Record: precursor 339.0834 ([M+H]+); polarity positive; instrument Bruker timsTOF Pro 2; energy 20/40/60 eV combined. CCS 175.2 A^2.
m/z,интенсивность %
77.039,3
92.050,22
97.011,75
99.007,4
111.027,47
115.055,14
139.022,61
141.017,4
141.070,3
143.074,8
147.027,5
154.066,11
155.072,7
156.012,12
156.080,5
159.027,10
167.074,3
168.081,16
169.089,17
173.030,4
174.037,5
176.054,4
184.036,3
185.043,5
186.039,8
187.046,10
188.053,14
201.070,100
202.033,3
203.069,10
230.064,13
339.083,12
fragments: 230.064 C13H12NOS+, 201.070 C8H13N2O2S+, 156.012 C6H6NO2S+, 139.022 C7H7OS+, 111.027 C6H7S+, 97.011 C5H5S+, 92.050 C6H6N+, 77.039 C6H5+
formula: C15H18N2O3S2
rdbe: 8
smiles: CN(C)S(=O)(=O)c1cccc(NC(=O)CCc2ccsc2)c1
